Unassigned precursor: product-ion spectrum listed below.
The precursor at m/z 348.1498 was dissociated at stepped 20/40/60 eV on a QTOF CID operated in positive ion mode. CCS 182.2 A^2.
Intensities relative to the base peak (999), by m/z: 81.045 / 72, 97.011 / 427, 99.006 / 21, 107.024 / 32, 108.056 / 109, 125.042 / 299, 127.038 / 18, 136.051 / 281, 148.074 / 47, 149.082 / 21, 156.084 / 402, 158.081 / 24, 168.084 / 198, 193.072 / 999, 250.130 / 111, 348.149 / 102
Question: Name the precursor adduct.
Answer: [M+H]+
Question: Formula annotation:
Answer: C16H21N5O2S
Question: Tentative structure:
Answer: C(C)(Cc1ccsc1)N(C)Cc1nc2c(=O)n(C)c(=O)n(C)c2[nH]1
